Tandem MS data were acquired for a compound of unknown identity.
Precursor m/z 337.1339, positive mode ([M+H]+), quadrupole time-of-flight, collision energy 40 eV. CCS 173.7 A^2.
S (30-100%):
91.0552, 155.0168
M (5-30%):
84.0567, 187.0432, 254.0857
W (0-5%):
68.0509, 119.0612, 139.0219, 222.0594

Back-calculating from [M+H]+, 337.1339 - 1.0073 yields a neutral mass of 336.1266 Da.
63 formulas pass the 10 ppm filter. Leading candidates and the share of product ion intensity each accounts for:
C12H21FN4O4S -0.4 ppm, 100%
C10H15F3N8O2 -1.1 ppm, 100%
C13H14F2N8O +2.3 ppm, 100%
C15H20N4O3S +3.0 ppm, 100%
C17H18F2N2O3 -5.7 ppm, 100%
The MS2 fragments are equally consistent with C15H20N4O3S and with C10H15F3N8O2; C15H20N4O3S is the formula (+3.0 ppm, RDBE 8).
My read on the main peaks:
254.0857 C12H16NO3S+, loss of C3H5N3
222.0594 C11H12NO2S+, loss of C4H9N3O
155.0168 C7H7O2S+, loss of C8H14N4O
91.0552 C7H7+, loss of C8H14N4O3S
84.0567 C3H6N3+, loss of C12H15NO3S
The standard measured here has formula C15H20N4O3S and structure COC1CC(c2nncn2C)N(S(=O)(=O)c2ccc(C)cc2)C1.
